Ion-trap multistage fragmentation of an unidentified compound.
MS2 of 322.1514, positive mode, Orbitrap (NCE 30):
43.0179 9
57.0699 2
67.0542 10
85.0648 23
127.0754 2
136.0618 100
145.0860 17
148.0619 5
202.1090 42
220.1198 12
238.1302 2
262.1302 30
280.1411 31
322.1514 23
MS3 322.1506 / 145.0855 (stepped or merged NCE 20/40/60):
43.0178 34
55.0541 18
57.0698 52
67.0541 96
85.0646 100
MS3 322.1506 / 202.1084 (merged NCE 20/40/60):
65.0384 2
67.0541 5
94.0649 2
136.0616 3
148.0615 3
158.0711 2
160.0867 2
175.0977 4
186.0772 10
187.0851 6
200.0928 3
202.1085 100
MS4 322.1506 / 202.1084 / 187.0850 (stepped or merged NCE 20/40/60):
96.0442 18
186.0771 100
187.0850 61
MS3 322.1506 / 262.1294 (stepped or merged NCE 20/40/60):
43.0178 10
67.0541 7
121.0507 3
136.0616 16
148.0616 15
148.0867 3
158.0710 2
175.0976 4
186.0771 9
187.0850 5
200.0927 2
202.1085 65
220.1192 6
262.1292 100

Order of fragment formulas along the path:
C14H20N5O4+, minus C7H7N5O gives C7H13O3+
C14H20N5O4+, minus C4H8O4 gives C10H12N5+, minus CH3 gives C9H9N5+
C14H20N5O4+, minus C2H4O2 gives C12H16N5O2+
1. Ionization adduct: [M+H]+
2. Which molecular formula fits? C14H19N5O4
3. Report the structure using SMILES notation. CC(=O)OCC(CCn1cnc2cnc(N)nc21)COC(C)=O
4. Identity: famciclovir
